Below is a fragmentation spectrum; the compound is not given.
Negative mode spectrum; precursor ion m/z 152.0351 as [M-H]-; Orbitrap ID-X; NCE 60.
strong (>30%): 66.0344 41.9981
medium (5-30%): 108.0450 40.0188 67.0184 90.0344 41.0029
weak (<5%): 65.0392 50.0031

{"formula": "C7H7NO3", "smiles": "Cc1ccc(C(=O)O)c(=O)[nH]1", "name": "2-Hydroxy-6-methylnicotinic acid"}
